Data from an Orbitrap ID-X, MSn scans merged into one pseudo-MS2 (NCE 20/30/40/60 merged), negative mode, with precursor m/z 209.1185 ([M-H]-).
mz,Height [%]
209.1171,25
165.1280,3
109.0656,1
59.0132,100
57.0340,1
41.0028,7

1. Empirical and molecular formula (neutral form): C12H18O3
2. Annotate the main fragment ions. 59.0132 C2H3O2-; 41.0028 C2HO-
3. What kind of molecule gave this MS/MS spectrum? Lipids and lipid-like molecules / Fatty Acyls
4. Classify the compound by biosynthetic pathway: Fatty acids; Octadecanoids
5. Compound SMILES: O=C1CCC(CC(=O)O)C1CC=CCC
6. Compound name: Jasmonic acid
7. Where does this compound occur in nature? Vicia faba, Arabidopsis thaliana and 14 more
